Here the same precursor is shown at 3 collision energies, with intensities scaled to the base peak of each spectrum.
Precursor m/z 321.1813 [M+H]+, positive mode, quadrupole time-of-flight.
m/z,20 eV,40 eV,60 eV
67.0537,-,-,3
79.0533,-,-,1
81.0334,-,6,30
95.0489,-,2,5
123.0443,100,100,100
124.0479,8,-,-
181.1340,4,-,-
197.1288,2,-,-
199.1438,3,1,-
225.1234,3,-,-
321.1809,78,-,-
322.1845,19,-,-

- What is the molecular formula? C17H24N2O4
- Structural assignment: Cc1cc(C(=O)N2CCC(C3OCCC3C(N)=O)CC2)c(C)o1
